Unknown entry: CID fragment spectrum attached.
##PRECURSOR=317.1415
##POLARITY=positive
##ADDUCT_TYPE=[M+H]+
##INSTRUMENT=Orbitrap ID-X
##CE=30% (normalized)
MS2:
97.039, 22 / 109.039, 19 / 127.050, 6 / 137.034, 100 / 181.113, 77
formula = C16H17FN4O2
smiles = c1cc(N2CCN(C(=O)Cn3ncccc3=O)CC2)ccc1F
